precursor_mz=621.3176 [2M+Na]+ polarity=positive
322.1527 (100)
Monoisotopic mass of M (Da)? 299.1634. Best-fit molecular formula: C17H21N3O2. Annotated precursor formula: C34H42N6NaO4+. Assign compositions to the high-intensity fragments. 322.1527 C17H21N3NaO2+. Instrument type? Bruker timsTOF Pro 2. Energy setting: 20 eV. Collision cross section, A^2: 250.2.
